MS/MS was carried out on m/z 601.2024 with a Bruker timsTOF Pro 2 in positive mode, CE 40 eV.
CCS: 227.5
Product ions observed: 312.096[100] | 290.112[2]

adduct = [2M+Na]+
formula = C14H15N3O4
